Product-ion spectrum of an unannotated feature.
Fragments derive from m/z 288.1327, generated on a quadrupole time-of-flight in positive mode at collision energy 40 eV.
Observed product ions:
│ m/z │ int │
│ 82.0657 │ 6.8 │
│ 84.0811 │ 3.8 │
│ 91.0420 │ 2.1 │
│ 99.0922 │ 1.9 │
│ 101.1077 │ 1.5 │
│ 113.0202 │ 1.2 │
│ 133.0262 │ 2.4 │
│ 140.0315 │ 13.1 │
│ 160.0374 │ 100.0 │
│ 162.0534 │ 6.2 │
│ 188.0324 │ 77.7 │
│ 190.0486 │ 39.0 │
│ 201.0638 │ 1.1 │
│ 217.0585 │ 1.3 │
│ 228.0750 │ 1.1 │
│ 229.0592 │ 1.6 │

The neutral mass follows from [M+H]+ as 288.1327 - 1.0073 = 287.1254 Da.
Searched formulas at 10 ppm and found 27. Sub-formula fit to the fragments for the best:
C8H14FN9O2 -0.1 ppm, 99%
C13H16F3N3O +3.1 ppm, 100%
C11H13N9O +3.9 ppm, 100%
C11H21N5S2 +5.5 ppm, 99%
Coverage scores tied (C13H16F3N3O, C11H13N9O); formula set to C13H16F3N3O (+3.1 ppm, RDBE 6).
Subformula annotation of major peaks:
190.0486 C8H7F3NO+, loss of C5H10N2
188.0324 C8H5F3NO+, loss of C5H12N2
162.0534 C7H7F3N+, loss of C6H10N2O
160.0374 C7H5F3N+, loss of C6H12N2O
84.0811 C5H10N+, loss of C8H7F3N2O
82.0657 C5H8N+, loss of C8H9F3N2O
These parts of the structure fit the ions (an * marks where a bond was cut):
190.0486 *C(=O)c1cc(C(F)(F)F)cnc1C
188.0324 *C(=O)c1cc(C(F)(F)F)cnc1C
162.0534 *c1cc(C(F)(F)F)cnc1C
160.0374 *c1cc(C(F)(F)F)cnc1C
Output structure Cc1ncc(C(F)(F)F)cc1C(=O)N1CC(N)CC1C, formula C13H16F3N3O.
